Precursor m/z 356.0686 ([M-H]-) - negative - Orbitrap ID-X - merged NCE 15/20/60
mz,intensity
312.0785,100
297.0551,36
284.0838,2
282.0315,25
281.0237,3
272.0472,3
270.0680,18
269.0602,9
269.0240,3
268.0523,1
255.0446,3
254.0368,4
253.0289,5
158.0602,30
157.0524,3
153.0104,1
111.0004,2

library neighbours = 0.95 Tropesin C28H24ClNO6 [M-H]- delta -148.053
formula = C19H16ClNO4
fragments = 312.0785 C18H15ClNO2-, 297.0551 C17H12ClNO2-, 282.0315 C16H9ClNO2-, 270.0680 C16H13ClNO-, 254.0368 C15H9ClNO-, 158.0602 C10H8NO-, 157.0524 C10H7NO-
rdbe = 12
class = Benzoylindoles
smiles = COc1ccc2c(c1)c(CC(=O)O)c(C)n2C(=O)c1ccc(Cl)cc1
name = indomethacin
